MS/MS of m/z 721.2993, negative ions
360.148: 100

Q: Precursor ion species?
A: [2M-H]-
Q: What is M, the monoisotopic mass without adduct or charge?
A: 361.1539
Q: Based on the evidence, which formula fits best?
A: C20H19N5O2
Q: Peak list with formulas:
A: 360.148 C20H18N5O2-
Q: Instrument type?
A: Bruker timsTOF Pro 2
Q: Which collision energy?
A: 20 eV
Q: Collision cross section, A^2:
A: 265.1
